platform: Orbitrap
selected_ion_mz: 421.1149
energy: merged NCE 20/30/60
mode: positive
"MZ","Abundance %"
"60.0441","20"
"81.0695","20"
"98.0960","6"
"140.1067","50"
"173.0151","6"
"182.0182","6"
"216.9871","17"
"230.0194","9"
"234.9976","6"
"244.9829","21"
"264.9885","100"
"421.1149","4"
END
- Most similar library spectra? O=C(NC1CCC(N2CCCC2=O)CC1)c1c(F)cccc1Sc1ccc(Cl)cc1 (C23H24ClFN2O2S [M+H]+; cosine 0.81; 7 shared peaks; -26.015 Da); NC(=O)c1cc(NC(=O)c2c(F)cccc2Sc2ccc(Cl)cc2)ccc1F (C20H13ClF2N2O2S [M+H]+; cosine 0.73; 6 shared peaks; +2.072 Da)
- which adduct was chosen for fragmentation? [M+H]+
- Which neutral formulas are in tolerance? C21H22ClFN2O2S (+0.4 ppm), C21H19ClF6 (-0.8 ppm), C19H24ClF2O4P (+1.8 ppm), C13H26ClFN4O4S2 (+2.0 ppm); 123 CHNOPSFCl formulas within 5 ppm
- What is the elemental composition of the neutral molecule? C21H22ClFN2O2S
- Precursor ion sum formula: C21H23ClFN2O2S+
- What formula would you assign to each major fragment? 264.9885 C13H7ClFOS+; 216.9871 C12H6ClS+; 182.0182 C12H6S+; 140.1067 C8H14NO+; 98.0960 C6H12N+; 81.0695 C6H9+; 60.0441 C2H6NO+
- Top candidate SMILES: CC(=O)NC1CCC(NC(=O)c2c(F)cccc2Sc2ccc(Cl)cc2)CC1
- Identity: 2-[(4-chlorophenyl)sulfanyl]-N-(4-acetamidocyclohexyl)-6-fluorobenzamide
